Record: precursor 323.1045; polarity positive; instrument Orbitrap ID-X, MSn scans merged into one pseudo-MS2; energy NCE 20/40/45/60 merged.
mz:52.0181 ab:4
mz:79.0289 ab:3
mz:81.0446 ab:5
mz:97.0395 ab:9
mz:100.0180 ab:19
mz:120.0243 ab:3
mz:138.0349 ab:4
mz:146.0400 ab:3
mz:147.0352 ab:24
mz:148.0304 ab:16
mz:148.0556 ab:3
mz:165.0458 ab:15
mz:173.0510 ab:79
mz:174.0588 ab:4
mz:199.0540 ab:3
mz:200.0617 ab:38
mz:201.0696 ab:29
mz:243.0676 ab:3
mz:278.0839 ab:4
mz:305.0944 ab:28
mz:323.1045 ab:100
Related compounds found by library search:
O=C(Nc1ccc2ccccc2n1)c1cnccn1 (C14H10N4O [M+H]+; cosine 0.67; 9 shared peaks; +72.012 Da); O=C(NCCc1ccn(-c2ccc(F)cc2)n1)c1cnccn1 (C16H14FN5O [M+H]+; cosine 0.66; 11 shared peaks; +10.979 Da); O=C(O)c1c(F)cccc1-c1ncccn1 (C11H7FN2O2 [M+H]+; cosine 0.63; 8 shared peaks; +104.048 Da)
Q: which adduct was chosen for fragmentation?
[M+H]+
Which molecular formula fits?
C16H11FN6O
Can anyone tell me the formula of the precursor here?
C16H12FN6O+
Count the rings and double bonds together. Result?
14
Annotated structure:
O=C(NNc1nc2cc(F)ccc2n2cccc12)c1cnccn1
